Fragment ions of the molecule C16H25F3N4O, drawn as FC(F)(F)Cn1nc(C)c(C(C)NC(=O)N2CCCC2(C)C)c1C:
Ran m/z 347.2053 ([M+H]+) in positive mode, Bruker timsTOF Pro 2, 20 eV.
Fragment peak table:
big peaks [above 30% of base peak] at m/z 126.0921 [C7H12NO+]; 169.1344 [C9H17N2O+]; 205.0953 [C9H12F3N2+]; 347.2059 [C16H26F3N4O+].
mid-size peaks [5-30%] at m/z 143.1184 [C7H15N2O+]; 179.0797 [C7H10F3N2+]; 248.1017 [C10H13F3N3O+].
Collision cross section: 180.1
